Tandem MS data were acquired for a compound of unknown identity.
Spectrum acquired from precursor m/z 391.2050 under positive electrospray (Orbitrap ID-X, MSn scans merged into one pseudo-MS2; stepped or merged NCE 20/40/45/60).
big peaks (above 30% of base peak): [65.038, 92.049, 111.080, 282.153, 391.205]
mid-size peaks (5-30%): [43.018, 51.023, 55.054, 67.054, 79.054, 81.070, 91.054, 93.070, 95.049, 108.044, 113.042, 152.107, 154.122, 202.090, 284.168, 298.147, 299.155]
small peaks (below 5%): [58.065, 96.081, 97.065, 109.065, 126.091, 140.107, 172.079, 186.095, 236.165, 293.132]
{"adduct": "[M+H]+", "neutral_mass": "390.1977", "precursor_ion": "C21H31N2O3S+", "fragments": "282.153 C15H24NO2S+, 111.080 C7H11O+, 92.049 C6H6N+, 65.038 C5H5+, 43.018 C2H3O+", "formula": "C21H30N2O3S", "rdbe": "8", "groups": "tertiary amine, benzene ring, morpholine", "smiles": "N(c1ccccc1)=S1(=O)CCC2(CC1)CN(CC13COC(C)(C1)C3)CCO2"}
